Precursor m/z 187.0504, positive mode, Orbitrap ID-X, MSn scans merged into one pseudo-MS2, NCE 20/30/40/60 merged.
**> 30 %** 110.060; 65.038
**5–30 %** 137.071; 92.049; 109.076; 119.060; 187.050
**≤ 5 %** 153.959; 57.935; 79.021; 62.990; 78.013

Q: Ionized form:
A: [M+H-H2O]+
Q: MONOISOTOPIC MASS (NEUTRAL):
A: 204.0535
Q: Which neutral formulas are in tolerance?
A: C10H8N2O3 (+1.0 ppm), C5H11F3N2OS (-3.6 ppm), C7H12ClF3O (+4.0 ppm); 6 CHNOPSFCl formulas within 5 ppm
Q: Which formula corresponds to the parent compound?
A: C10H8N2O3
Q: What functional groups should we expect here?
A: carboxylic acid; pyridine; pyrimidine
Q: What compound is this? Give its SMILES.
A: Cc1ccc2ncc(C(=O)O)c(=O)n2c1
